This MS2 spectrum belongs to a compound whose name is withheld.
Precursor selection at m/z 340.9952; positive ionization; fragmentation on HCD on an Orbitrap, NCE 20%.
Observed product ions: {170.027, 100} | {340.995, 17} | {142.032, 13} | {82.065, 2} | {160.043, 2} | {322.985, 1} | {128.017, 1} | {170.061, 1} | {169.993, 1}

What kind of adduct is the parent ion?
[M+H]+
Monoisotopic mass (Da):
339.9881
Main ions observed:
170.027 C7H8NO2S+; 142.032 C6H8NOS+
Which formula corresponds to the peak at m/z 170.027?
C7H8NO2S+
Single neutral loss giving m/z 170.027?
C6H6BrN
Based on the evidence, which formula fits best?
C13H13BrN2O2S
Anyone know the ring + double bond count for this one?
8
Translate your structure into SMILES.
Cc1nc(SCC(=O)Nc2ccccc2Br)oc1C
